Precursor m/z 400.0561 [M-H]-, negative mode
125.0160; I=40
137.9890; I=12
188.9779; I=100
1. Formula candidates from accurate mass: C16H20ClN3O3S2 (-0.2 ppm), C16H17ClF5NOS (-1.4 ppm), C15H25Cl2NO3S2 (-4.8 ppm); 108 CHNOPSFCl formulas within 5 ppm
2. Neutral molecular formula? C16H20ClN3O3S2
3. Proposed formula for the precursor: C16H19ClN3O3S2-
4. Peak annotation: 188.9779 C7H6ClO2S-; 125.0160 C7H6Cl-
5. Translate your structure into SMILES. CCN(CC)C(=O)Cc1csc(NS(=O)(=O)c2cccc(Cl)c2C)n1
6. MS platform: Orbitrap ID-X
7. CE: NCE 45%
